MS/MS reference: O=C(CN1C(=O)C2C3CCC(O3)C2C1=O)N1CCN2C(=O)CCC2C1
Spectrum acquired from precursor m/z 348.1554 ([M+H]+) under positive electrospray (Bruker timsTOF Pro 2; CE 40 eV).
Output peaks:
180.0666 ... 100 C9H10NO3+
141.1030 ... 50 C7H13N2O+
123.0451 ... 23 C7H7O2+
95.0497 ... 16 C6H7O+
152.0717 ... 10 C8H10NO2+
224.1036 ... 4 C10H14N3O3+
124.0767 ... 3 C7H10NO+
91.0547 ... 3 C7H7+
162.0556 ... 3 C9H8NO2+
108.0450 ... 3 C6H6NO+
136.0400 ... 2 C7H6NO2+
79.0550 ... 2 C6H7+
348.1550 ... 2 C17H22N3O5+
107.0497 ... 2 C7H7O+
Ion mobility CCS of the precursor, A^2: 176.8
